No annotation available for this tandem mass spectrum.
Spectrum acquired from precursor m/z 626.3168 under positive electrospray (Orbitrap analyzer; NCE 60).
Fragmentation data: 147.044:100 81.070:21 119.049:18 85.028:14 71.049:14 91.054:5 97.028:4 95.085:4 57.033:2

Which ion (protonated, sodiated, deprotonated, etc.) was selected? [M+NH4]+
Peak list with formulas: 147.044 C9H7O2+; 119.049 C8H7O+; 85.028 C4H5O2+; 81.070 C6H9+; 71.049 C4H7O+
Q: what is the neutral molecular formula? C31H44O12
Total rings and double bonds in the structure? 10
SMILES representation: CC(C)=CCCC(C)=CCOC1OC(CO)C(OC(=O)C=Cc2ccc(O)cc2)C(OC2OC(C)C(O)C(O)C2O)C1O
Substance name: ligurobustoside C
